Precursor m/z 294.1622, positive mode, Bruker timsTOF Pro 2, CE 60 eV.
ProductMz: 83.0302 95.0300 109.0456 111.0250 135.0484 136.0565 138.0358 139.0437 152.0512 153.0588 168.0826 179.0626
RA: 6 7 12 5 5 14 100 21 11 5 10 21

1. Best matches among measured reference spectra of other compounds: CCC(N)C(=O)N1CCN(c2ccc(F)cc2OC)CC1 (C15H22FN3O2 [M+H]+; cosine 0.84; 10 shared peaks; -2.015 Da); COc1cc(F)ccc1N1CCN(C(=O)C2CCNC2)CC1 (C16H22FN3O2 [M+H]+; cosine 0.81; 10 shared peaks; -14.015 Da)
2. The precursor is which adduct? [M+H]+
3. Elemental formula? C15H20FN3O2
4. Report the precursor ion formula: C15H21FN3O2+
5. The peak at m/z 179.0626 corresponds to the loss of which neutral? C6H13NO
6. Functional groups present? amide, methoxy, primary amine, aniline nitrogen, benzene ring, piperazine, aryl fluoride
7. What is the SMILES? COc1cc(F)ccc1N1CCN(C(=O)C2(N)CC2)CC1
